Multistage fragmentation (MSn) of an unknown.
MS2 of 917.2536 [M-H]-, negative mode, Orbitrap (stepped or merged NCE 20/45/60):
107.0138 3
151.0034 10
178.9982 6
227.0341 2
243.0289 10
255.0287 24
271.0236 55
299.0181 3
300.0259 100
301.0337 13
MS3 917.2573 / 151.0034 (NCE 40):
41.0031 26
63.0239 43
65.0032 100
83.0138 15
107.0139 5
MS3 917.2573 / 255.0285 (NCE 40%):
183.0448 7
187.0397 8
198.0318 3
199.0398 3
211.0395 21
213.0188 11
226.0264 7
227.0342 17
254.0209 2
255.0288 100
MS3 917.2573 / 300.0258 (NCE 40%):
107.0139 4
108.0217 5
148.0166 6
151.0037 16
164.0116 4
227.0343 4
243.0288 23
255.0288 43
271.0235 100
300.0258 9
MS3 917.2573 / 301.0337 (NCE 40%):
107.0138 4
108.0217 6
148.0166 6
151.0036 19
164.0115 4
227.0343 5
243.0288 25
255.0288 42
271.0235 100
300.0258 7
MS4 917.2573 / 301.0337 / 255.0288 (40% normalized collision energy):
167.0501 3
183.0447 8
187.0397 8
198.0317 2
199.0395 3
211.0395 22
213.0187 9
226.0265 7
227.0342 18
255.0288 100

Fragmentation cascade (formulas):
C39H49O25-, minus C25H42O20 gives C14H7O5-
C39H49O25-, minus C24H41O18 gives C15H8O7-
C39H49O25-, minus C24H40O18 gives C15H9O7-, minus CH2O2 gives C14H7O5-
Formula	C39H50O25
Np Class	Shikimates and Phenylpropanoids; Flavonoids; Flavonols
Smiles	CC1OC(OCC2OC(Oc3c(-c4ccc(O)c(O)c4)oc4cc(O)cc(O)c4c3=O)C(OC3OC(C)C(O)C(OC4OC(CO)C(O)C(O)C4O)C3O)C(O)C2O)C(O)C(O)C1O
